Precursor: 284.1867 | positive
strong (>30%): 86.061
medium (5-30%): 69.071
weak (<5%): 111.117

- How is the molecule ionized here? [M+H]+
- Molecular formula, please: C15H25NO4
- Which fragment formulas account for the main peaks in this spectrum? 86.061 C4H8NO+; 69.071 C5H9+
- 2D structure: CCC1CCC(C(=O)N2CCOCC2CC(=O)O)CC1
- MS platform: Bruker timsTOF Pro 2
- Energy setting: 60 eV
- Collision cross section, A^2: 167.7
